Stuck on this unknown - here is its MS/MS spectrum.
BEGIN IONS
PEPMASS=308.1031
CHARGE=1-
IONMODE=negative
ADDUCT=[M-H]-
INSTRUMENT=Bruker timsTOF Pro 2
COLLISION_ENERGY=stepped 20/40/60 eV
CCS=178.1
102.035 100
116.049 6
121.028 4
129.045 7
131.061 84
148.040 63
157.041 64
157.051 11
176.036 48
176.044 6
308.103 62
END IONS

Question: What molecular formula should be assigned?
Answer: C17H15N3O3
Question: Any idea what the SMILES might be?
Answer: N#Cc1cccc(CNC(=O)NCc2ccc3c(c2)OCO3)c1
Question: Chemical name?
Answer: 3-[(1,3-dioxaindan-5-yl)methyl]-1-[(3-cyanophenyl)methyl]urea
